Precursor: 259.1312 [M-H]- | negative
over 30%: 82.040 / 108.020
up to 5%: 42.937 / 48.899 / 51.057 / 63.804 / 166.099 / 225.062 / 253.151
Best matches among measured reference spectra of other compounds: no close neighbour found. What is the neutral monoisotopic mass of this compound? 260.1386. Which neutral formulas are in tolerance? C12H16N6O (-0.3 ppm), C17H18F2 (+3.1 ppm), C14H22F2S (-9.8 ppm); 13 CHNOPSFCl formulas within 10 ppm. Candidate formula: C12H16N6O. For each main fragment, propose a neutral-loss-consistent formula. 108.020 C4H2N3O-; 82.040 C3H4N3-. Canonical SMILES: CC(C1CC1)n1nccc1NC(=O)Nc1cc[nH]n1. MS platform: Bruker timsTOF Pro 2. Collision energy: 60 eV. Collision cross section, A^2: 179.3.
